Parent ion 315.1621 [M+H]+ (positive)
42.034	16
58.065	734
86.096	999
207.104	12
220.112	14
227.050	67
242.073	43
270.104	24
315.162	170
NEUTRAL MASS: 314.1550
CANDIDATE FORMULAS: C19H23ClN2 (-0.5 ppm), C15H24FN2O2P (-3.6 ppm), C16H24ClFN2O (-4.1 ppm), C13H27FO5S (-4.8 ppm); 15 CHNOPSFCl formulas within 5 ppm
FORMULA: C19H23ClN2
DIAGNOSTIC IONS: 58.065 = dimethyliminium
RDBE: 9
SMILES: CN(C)CCCN1c2ccccc2CCc2ccc(Cl)cc21
NAME: clomipramine
INSTRUMENT: Orbitrap ID-X
COLLISION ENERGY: NCE 20/30/60 merged
